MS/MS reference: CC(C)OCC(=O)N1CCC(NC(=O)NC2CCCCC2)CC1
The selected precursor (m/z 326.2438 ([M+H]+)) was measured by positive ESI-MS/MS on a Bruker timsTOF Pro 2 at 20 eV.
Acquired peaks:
strong (>30%): 201.1602 [C10H21N2O2+] 159.1133 [C7H15N2O2+]
medium (5-30%): 326.2446 [C17H32N3O3+] 142.0863 [C7H12NO2+] 100.1123 [C6H14N+] 227.1395 [C11H19N2O3+]
weak (<5%): 185.0922 [C8H13N2O3+] 284.1976 [C14H26N3O3+] 84.0808 [C5H10N+]
CCS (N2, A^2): 184.2
